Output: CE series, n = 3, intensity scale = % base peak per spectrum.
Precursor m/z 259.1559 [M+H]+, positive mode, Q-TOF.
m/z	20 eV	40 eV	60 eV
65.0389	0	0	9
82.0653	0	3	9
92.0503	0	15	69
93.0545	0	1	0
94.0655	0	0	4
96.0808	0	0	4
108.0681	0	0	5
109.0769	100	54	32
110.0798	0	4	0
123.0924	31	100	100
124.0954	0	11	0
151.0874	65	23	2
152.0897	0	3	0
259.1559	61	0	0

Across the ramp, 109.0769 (C6H9N2+) is the base peak at the low end and 123.0924 (C7H11N2+) at the high end.
Note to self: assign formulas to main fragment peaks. 151.0874 C8H11N2O+, 123.0924 C7H11N2+, 109.0769 C6H9N2+, 92.0503 C6H6N+. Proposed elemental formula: C14H18N4O. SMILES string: Cc1ccnc(NC(=O)Cc2c(C)nn(C)c2C)c1.
